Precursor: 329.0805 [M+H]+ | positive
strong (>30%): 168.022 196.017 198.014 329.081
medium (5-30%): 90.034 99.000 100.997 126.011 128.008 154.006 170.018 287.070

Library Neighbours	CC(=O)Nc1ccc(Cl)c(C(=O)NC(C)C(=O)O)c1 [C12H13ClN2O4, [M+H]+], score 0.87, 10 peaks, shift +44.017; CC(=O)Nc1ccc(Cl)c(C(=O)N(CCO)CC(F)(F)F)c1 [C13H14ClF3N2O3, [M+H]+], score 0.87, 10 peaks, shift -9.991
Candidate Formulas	C16H13ClN4O2 (+1.6 ppm), C13H14ClFN4O3 (-1.9 ppm), C8H11F3N6O5 (-3.3 ppm); 92 CHNOPSFCl formulas within 10 ppm
Formula	C16H13ClN4O2
Fragments	287.070 C14H12ClN4O+, 196.017 C9H7ClNO2+, 168.022 C8H7ClNO+, 154.006 C7H5ClNO+, 126.011 C6H5ClN+, 90.034 C6H4N+
Neutral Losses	C2H2O (ketene) to 287.070
Smiles	CC(=O)Nc1ccc(Cl)c(C(=O)Nc2ccc3c[nH]nc3c2)c1
Name	2-chloro-5-acetamido-N-(2H-indazol-6-yl)benzamide
Instrument	Bruker timsTOF Pro 2
Collision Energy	stepped 20/40/60 eV
Ccs	173.8
